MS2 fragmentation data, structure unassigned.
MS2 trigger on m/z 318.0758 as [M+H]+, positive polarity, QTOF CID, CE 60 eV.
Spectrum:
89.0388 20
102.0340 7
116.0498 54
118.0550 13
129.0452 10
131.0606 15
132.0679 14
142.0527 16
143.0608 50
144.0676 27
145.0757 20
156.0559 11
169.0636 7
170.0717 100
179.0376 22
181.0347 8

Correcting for [M+H]+, the parent compound comes out at 318.0758 - 1.0073 = 317.0685 Da.
Of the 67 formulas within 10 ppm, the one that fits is C14H12ClN5O2 (+1.8 ppm, RDBE 11).
Given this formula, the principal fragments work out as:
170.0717 C10H8N3+, loss of C4H5ClN2O2
143.0608 C9H7N2+, loss of C5H6ClN3O2
142.0527 C9H6N2+, loss of C5H7ClN3O2
131.0606 C8H7N2+, loss of C6H6ClN3O2
89.0388 C7H5+, loss of C7H8ClN5O2
Cleaved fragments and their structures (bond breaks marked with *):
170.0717 *Cc1ccc(C)nc1-n1cc(*)cn1
Here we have N-{[2-(4-chloro-1H-pyrazol-1-yl)-6-methylpyridin-3-yl]methyl}-1,2-oxazole-3-carboxamide, C14H12ClN5O2, whose SMILES is Cc1ccc(CNC(=O)c2ccon2)c(-n2cc(Cl)cn2)n1.
